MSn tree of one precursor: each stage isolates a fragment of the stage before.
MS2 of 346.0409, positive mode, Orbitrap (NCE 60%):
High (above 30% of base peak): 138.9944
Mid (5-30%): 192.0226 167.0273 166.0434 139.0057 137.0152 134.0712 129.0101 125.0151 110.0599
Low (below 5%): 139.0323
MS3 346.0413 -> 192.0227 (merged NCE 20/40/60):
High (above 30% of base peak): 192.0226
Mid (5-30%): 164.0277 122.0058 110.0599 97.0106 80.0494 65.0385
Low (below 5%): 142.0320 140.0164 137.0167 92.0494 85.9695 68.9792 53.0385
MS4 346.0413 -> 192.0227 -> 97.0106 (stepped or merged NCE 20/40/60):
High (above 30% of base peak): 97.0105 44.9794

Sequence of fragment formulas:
C16H13ClN3O2S+ -(C8H7ClO)-> C8H6N3OS+
1. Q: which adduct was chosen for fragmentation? [M+H]+
2. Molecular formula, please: C16H12ClN3O2S
3. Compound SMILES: Cc1ccn2c(=O)nc(SCC(=O)c3ccc(Cl)cc3)nc2c1
